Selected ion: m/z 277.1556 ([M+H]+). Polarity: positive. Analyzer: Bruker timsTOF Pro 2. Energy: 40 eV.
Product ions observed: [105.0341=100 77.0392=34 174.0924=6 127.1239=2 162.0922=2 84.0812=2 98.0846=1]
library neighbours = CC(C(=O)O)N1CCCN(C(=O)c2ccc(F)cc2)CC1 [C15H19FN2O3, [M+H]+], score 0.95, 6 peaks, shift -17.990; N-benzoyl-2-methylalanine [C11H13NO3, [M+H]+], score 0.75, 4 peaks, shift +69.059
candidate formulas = C14H25ClO3 (-3.3 ppm), C15H20N2O3 (+3.4 ppm), C13H17FN6 (-5.6 ppm); 15 CHNOPSFCl formulas within 10 ppm
formula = C15H20N2O3
fragments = 174.0924 C11H12NO+; 105.0341 C7H5O+; 77.0392 C6H5+
diagnostic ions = 105.0341 = benzoyl, 77.0392 = phenyl
smiles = c1cccc(C(=O)N2CCCN(C(C)C(=O)O)CC2)c1
